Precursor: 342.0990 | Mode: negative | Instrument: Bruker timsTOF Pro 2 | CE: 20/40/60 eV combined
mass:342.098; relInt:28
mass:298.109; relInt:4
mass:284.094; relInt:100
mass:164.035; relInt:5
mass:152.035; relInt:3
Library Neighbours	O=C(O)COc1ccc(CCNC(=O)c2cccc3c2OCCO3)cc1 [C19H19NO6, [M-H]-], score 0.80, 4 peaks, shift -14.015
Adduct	[M-H]-
Candidate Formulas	C12H23Cl2N3O4 (-0.8 ppm), C18H17NO6 (+2.0 ppm), C11H22NO9P (+8.9 ppm); 71 CHNOPSFCl formulas within 10 ppm
Formula	C18H17NO6
Fragments	298.109 C17H16NO4-; 284.094 C16H14NO4-; 164.035 C8H6NO3-; 152.035 C7H6NO3-
Smiles	O=C(O)COc1ccc(CCNC(=O)c2cccc3c2OCO3)cc1
